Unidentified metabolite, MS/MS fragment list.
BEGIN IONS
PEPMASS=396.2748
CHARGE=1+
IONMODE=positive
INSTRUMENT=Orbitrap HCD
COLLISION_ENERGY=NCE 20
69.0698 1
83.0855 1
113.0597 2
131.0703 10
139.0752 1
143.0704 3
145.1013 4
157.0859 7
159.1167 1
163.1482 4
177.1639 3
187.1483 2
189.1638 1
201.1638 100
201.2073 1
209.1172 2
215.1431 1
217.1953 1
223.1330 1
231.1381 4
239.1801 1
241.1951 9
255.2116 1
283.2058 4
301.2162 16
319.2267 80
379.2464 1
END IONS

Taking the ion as [M+NH4]+, the neutral mass is 396.2748 - 18.0338 = 378.2410 Da.
Accurate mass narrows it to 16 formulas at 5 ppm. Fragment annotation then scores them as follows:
C22H34O5 +0.9 ppm, 86%
C23H30N4O -2.6 ppm, 51%
C16H35N4O4P +3.7 ppm, 52%
Fragment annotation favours C22H34O5, with a +0.9 ppm error and RDBE of 6.
Formulas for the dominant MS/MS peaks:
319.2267 C20H31O3+, loss of C2H7NO2
301.2162 C20H29O2+, loss of C2H9NO3
241.1951 C18H25+, loss of C4H13NO5
201.1638 C15H21+, loss of C7H17NO5
163.1482 C12H19+, loss of C10H19NO5
157.0859 C8H13O3+, loss of C14H25NO2
131.0703 C6H11O3+, loss of C16H27NO2
The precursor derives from 17-Acetoxygrindelic acid (C22H34O5), SMILES CC(=O)OCC1=CCC2C(C)(C)CCCC2(C)C12CCC(C)(CC(=O)O)O2.
Origin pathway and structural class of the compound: Terpenoids > Diterpenoids
